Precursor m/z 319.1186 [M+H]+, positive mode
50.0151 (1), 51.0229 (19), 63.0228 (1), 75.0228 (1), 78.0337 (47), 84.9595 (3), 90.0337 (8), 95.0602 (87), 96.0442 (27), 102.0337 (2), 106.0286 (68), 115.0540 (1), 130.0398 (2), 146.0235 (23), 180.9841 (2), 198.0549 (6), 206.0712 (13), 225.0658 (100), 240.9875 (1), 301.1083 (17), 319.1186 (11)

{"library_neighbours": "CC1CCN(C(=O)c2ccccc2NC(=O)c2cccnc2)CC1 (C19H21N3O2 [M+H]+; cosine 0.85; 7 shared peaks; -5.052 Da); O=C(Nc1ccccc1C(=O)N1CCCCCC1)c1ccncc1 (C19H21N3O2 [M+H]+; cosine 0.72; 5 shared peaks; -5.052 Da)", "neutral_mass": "318.1117", "candidate_formulas": "C10H24ClN2O5P (+0.6 ppm), C15H18ClF3N2 (+0.8 ppm), C18H14N4O2 (-1.1 ppm), C9H20ClFN4O5 (+2.2 ppm); 33 CHNOPSFCl formulas within 5 ppm", "formula": "C18H14N4O2", "precursor_ion": "C18H15N4O2+", "name": "N-{2-[(2-pyridinylamino)carbonyl]phenyl}nicotinamide", "smiles": "O=C(Nc1ccccc1C(=O)Nc1ccccn1)c1cccnc1", "instrument": "Orbitrap ID-X, MSn scans merged into one pseudo-MS2", "collision_energy": "stepped or merged NCE 15/20/40/60"}
